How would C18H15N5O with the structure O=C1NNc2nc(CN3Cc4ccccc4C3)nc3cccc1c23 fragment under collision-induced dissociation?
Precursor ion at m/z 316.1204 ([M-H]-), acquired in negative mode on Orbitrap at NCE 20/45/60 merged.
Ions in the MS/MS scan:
large (>30%): 199.0620 [C10H7N4O-],316.1189 [C18H14N5O-]
medium (5-30%): 102.0345 [C7H4N-],185.0466 [C9H5N4O-],198.0543 [C10H6N4O-],314.1042
small (<5%): 141.0332 [C8H3N3-],161.0718
